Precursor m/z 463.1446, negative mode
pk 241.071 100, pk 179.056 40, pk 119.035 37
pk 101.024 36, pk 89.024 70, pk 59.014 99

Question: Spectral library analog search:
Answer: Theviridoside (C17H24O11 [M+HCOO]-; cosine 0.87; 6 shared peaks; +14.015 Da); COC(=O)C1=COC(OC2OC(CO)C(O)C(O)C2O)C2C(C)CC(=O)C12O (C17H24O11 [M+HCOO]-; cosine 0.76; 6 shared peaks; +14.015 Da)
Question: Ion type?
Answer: [M-H]-
Question: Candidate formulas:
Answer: C16H20N10O7 (+0.5 ppm), C19H33ClF3O3PS (-2.1 ppm), C19H28O13 (-2.4 ppm), C16H24Cl2F2N10 (-2.5 ppm), C15H25ClN8O7 (-3.4 ppm); 150 CHNOPSFCl formulas within 5 ppm
Question: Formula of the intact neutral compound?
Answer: C19H28O13
Question: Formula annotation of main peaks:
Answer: 241.071 C11H13O6-; 179.056 C6H11O6-; 119.035 C4H7O4-; 89.024 C3H5O3-; 59.014 C2H3O2-
Question: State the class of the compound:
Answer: Prenol lipids / Terpene glycosides
Question: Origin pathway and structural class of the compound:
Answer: Terpenoids; Monoterpenoids
Question: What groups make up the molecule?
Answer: carboxylic acid; ester; alcohol; methoxy; glycoside
Question: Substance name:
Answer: Diderroside
Question: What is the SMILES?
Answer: COC(=O)C1=COC(OC2OC(CO)C(O)C(O)C2O)C(C(C)OC(C)=O)C1CC(=O)O
Question: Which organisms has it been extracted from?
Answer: Calycophyllum spruceanum
Question: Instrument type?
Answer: Orbitrap ID-X
Question: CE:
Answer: 20% (normalized)
